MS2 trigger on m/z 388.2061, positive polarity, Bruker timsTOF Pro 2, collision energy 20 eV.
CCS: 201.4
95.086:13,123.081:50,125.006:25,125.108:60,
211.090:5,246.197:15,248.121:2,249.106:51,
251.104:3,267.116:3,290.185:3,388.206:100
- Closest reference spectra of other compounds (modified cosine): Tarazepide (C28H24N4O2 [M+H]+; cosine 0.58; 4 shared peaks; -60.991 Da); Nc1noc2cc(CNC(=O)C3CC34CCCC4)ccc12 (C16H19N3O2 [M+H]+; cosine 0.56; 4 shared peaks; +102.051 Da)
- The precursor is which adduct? [M+H]+
- Chemical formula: C21H29N3O2S
- Notes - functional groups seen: amide, tertiary amine, piperazine, thiophene
- Propose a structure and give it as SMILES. Cc1ccc(C(=O)N2CCN(C3CN(C(=O)C45CCCCC4C5)C3)CC2)s1
- Annotated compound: 1-(1-{bicyclo[4.1.0]heptane-1-carbonyl}azetidin-3-yl)-4-(5-methylthiophene-2-carbonyl)piperazine
